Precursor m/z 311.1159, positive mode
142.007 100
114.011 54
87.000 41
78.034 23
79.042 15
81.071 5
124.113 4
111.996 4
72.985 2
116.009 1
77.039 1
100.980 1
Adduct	[M+H]+
Formula	C15H19ClN2O3
Smiles	Cn1cc(Cl)cc1C(=O)N1C(C(=O)O)CC2CCCCC21
Instrument	Bruker timsTOF Pro 2
Collision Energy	60 eV
Ccs	169.0
